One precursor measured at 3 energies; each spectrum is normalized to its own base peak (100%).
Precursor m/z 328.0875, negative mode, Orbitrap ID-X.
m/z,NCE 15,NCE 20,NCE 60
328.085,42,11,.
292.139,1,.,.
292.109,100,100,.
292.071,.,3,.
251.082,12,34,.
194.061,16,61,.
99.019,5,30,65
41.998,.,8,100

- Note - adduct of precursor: [M+Cl]-
- Which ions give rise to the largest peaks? 41.998 CNO-
- Which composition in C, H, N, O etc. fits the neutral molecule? C14H16FN3O3
- Tentative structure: c1cc(F)ccc1C(C)(O)CNC(=O)Nc1conc1C
